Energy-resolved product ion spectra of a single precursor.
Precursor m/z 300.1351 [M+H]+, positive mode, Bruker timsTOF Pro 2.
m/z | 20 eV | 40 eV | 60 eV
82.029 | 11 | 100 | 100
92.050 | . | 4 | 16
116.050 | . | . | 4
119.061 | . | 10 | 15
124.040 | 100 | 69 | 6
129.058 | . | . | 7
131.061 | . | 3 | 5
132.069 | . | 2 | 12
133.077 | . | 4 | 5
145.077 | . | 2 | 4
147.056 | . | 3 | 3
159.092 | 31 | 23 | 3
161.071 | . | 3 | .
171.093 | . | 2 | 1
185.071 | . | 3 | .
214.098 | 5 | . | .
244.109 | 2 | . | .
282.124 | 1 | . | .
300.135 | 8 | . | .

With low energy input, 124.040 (C6H6NO2+) is the prominent product ion; with high energy input, 82.029 (C4H4NO+) is.
formula	C16H17N3O3
smiles	Cc1noc(C)c1C(=O)N1CC(C)C(=O)Nc2ccccc21
